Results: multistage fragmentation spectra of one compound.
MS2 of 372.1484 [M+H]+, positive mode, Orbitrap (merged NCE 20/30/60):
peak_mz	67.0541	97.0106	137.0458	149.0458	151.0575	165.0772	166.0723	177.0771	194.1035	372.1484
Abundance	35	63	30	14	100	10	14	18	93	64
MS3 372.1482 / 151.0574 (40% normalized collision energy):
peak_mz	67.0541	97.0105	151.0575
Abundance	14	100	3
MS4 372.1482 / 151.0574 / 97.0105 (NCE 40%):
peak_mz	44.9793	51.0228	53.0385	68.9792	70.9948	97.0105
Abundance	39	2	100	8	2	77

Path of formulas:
C18H22N5O2S+, minus C9H11N5O2 gives C9H11S+, minus C4H6 gives C5H5S+
FORMULA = C18H21N5O2S
SMILES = CCOc1nccn2c(CNC(=O)C3(c4cccs4)CCCC3)nnc12
